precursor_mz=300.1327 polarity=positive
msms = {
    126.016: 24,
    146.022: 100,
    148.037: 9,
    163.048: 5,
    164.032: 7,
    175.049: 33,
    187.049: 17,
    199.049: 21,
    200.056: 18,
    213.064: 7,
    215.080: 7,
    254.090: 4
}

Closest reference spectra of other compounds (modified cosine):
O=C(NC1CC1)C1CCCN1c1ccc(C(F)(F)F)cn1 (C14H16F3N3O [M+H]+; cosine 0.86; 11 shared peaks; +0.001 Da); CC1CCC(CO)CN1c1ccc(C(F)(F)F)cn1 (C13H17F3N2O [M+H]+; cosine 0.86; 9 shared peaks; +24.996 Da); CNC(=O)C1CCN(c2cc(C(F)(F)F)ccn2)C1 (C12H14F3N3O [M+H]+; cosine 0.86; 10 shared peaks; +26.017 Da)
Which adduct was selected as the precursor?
[M+H]+
What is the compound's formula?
C14H16F3N3O
Note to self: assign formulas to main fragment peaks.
199.049 C9H6F3N2+; 175.049 C7H6F3N2+; 146.022 C6H3F3N+
Enter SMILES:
O=C1CCCN1C1CCN(c2cc(C(F)(F)F)ccn2)C1
Instrument:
Bruker timsTOF Pro 2
Which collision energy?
60 eV
Collision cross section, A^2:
163.2
